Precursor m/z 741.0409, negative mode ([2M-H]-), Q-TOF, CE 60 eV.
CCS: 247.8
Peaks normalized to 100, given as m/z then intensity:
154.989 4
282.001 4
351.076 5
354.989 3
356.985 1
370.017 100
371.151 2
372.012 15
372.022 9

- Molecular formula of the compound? C15H14ClNO6S
- Can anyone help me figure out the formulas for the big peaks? 282.001 C12H9ClNO3S-; 154.989 C7H4ClO2-
- Putative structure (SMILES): COc1cc(S(=O)(=O)Nc2cccc(C(=O)O)c2)c(OC)cc1Cl
- Compound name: 3-(4-chloro-2,5-dimethoxybenzenesulfonamido)benzoic acid
